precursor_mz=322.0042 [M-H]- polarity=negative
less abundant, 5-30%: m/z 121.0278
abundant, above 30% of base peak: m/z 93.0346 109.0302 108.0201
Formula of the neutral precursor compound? C15H11Cl2NO3. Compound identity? N-(2,3-dichlorophenyl)-2,3-dihydro-1,4-benzodioxine-2-carboxamide. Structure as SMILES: Clc1cccc(NC(=O)C2COc3ccccc3O2)c1Cl. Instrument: Bruker timsTOF Pro 2. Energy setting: 60 eV. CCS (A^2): 171.2.
